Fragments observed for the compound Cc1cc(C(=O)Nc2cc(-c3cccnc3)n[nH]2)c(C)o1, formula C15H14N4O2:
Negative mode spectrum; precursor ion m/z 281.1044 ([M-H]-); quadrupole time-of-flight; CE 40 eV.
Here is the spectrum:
ProductMz	Relative intensity
185.0473	1.00
159.0676	0.45
239.0949	0.12
160.0526	0.05
196.0643	0.05
224.0704	0.05
237.0792	0.04
169.0515	0.04
238.0854	0.03
158.0592	0.03
195.0677	0.03
210.0810	0.03
102.0352	0.02
266.0815	0.02
